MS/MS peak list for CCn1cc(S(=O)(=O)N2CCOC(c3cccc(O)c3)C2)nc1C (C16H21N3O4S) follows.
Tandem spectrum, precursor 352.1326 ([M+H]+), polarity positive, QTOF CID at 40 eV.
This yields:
abundant [>30%]:
148.0765
less abundant [5-30%]:
179.0947, 173.0387, 115.0333, 215.1187, 109.0768, 216.0807, 135.0687
low abundance [<5%]:
146.0608, 133.0526, 136.0761
CCS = 175.7
